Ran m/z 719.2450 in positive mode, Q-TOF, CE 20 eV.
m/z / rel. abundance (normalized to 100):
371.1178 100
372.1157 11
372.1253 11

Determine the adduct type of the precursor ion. [2M+Na]+
What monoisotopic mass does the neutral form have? 348.1285
Which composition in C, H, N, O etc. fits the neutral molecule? C18H18F2N2O3
Which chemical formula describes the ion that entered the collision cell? C36H36F4N4NaO6+
Annotate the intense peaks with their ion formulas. 371.1178 C18H18F2N2NaO3+
